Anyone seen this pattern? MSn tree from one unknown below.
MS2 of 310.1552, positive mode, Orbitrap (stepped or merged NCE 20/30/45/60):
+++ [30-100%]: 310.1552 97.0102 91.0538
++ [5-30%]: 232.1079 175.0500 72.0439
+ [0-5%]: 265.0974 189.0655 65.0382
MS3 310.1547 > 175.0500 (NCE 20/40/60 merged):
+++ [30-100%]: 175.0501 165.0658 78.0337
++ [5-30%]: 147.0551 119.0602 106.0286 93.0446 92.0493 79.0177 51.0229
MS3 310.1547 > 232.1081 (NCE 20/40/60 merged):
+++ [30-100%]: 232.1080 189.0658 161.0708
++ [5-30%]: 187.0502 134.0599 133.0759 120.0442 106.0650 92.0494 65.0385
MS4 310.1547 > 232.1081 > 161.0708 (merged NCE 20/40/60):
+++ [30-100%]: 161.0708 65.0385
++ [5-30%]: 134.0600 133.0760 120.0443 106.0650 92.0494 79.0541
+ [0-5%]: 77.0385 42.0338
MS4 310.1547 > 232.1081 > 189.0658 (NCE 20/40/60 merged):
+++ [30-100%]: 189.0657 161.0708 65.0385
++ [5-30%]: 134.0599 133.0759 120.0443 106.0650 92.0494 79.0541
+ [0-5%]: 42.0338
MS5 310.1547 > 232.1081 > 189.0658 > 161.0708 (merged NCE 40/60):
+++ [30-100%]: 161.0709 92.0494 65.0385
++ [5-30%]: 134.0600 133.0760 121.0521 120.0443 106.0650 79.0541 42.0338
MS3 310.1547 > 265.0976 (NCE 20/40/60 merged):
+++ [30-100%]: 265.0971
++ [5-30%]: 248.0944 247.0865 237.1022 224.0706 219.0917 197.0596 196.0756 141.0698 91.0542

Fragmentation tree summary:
C18H20N3O2+ -(C9H13N)-> C9H7N2O2+
C18H20N3O2+ -(C6H6)-> C12H14N3O2+ -(C3H5NO)-> C9H9N2O+
C18H20N3O2+ -(C6H6)-> C12H14N3O2+ -(C2H5N)-> C10H9N2O2+ -(CO)-> C9H9N2O+
C18H20N3O2+ -(C2H7N)-> C16H13N2O2+
- Adduct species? [M+H]+
- What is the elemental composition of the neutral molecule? C18H19N3O2
- Resolved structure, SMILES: c12cc(C(=O)N(C)C)cc(O)c1nc(C)n2Cc1ccccc1
